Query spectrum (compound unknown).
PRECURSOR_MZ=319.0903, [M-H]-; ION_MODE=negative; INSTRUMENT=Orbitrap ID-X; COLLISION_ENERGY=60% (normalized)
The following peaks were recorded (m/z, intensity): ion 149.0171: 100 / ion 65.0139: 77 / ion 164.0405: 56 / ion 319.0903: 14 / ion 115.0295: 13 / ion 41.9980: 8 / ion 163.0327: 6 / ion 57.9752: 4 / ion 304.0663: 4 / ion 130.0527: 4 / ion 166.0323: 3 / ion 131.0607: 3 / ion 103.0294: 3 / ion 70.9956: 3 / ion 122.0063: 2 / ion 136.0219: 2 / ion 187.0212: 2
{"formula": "C19H16N2OS", "groups": "amide, nitrile, benzene ring, thiophene", "smiles": "CCc1c(C)sc(NC(=O)c2cccc3ccccc23)c1C#N", "name": "N-(3-cyano-4-ethyl-5-methylthiophen-2-yl)naphthalene-1-carboxamide"}
